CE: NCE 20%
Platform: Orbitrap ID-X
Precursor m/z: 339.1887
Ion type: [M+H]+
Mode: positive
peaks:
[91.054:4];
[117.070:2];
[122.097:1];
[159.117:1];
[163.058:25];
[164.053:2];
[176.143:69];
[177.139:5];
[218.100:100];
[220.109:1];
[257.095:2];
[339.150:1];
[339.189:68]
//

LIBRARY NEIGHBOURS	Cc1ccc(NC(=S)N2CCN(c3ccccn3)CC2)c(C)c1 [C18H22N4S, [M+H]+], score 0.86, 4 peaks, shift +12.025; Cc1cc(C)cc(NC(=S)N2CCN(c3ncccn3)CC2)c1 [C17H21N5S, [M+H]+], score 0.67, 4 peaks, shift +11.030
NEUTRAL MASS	338.1817
CANDIDATE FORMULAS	C13H22N8O3 (-0.2 ppm), C21H26N2S (-0.7 ppm), C19H28FO2P (+1.0 ppm); 15 CHNOPSFCl formulas within 5 ppm
FORMULA	C21H26N2S
RDBE	10
NAME	4-benzyl-N-(3,5-dimethylphenyl)piperidine-1-carbothioamide
SMILES	Cc1cc(C)cc(NC(=S)N2CCC(Cc3ccccc3)CC2)c1
